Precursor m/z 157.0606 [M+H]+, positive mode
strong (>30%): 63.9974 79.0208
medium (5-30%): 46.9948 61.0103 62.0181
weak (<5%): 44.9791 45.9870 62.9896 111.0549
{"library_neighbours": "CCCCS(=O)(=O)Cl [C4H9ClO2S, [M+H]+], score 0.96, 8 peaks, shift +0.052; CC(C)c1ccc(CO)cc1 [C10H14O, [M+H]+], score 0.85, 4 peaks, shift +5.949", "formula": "C6H8N2O3", "instrument": "Orbitrap ID-X", "collision_energy": "60% (normalized)"}
